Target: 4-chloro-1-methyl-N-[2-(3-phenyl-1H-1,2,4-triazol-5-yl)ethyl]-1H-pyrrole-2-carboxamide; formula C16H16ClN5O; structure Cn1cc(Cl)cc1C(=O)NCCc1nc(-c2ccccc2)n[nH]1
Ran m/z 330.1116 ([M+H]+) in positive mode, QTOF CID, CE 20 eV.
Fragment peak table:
short (<5%)	312.1021
medium (5-30%)	172.0875
tall (>30%)	142.0060 / 215.0935 / 330.1121
